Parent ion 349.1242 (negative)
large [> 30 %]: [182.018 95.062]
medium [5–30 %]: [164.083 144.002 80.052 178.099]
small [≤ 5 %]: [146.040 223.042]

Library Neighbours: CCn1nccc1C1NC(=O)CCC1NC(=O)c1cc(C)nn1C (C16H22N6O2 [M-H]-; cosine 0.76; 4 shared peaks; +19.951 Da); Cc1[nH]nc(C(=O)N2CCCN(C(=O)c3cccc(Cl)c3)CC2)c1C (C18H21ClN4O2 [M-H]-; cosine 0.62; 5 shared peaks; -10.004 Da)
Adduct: [M-H]-
Neutral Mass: 350.1310
Formula: C17H20ClFN4O
Fragments: 182.018 C9H6ClFN-, 178.099 C9H12N3O-, 164.083 C8H10N3O-, 144.002 C6H4ClFN-
Smiles: Cc1[nH]nc(C(=O)N2CCN(c3ccc(Cl)c(F)c3)CC2C)c1C
Instrument: Bruker timsTOF Pro 2
Collision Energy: 40 eV
Ccs: 189.5
